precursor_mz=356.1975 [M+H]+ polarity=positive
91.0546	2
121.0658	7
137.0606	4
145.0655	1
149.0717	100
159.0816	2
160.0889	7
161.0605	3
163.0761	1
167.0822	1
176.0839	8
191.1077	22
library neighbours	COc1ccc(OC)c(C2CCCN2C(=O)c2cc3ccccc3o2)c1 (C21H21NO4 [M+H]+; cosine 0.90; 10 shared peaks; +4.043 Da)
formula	C20H25N3O3
groups	amide, methoxy, benzene ring, pyrrolidine, pyrazole
smiles	COc1ccc(OC)c(C2CCCN2C(=O)c2[nH]nc3c2CCCC3)c1
name	3-[2-(2,5-dimethoxyphenyl)pyrrolidine-1-carbonyl]-4,5,6,7-tetrahydro-2H-indazole
instrument	Bruker timsTOF Pro 2
collision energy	40 eV
ccs	188.2
